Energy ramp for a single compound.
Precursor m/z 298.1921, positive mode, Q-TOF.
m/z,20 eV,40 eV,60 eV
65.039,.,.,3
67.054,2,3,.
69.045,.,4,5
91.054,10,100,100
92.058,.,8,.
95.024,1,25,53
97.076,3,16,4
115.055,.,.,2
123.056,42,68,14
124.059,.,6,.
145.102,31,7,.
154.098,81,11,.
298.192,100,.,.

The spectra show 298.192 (C18H24N3O+) as the strongest signal at low energy, with 91.054 (C7H7+) taking its place at high energy.
In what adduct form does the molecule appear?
[M+H]+
Based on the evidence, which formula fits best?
C18H23N3O
Predicted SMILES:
CCn1cc(C(=O)N(C)C2CCCC2c2ccccc2)cn1
